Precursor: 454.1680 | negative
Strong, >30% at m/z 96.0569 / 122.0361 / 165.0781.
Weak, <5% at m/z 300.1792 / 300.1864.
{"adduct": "[M+Cl]-", "candidate_formulas": "C19H31ClFN3O4 (-0.3 ppm), C20H29N5O3S (-1.2 ppm), C11H31FN9O3PS (-1.5 ppm), C22H30ClN3O3 (+2.5 ppm), C14H31F2N5O5S (-6.7 ppm); 112 CHNOPSFCl formulas within 10 ppm", "formula": "C20H29N5O3S", "smiles": "Cc1cc(NC(=O)CN(C)Cc2ccccc2N(C)C)n(C2CCS(=O)(=O)C2)n1", "instrument": "Bruker timsTOF Pro 2", "collision_energy": "60 eV", "ccs": "211.2"}
